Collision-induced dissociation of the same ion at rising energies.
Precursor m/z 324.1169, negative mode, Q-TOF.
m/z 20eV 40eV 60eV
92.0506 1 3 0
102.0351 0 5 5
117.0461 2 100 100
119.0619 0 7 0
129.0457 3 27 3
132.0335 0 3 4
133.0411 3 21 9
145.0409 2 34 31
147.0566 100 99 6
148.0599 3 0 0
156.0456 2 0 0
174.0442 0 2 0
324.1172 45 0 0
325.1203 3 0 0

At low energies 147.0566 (C8H7N2O-) dominates the spectrum; 117.0461 (C7H5N2-) does so at high energies.
What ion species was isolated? [M-H]-
Peak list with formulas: 147.0566 C8H7N2O-, 145.0409 C8H5N2O-, 133.0411 C7H5N2O-, 129.0457 C8H5N2-, 117.0461 C7H5N2-
Best-fit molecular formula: C15H17F2N3O3
Any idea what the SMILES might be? O=C1CN(C(=O)CN2CC(F)(F)CC2CO)c2ccccc2N1
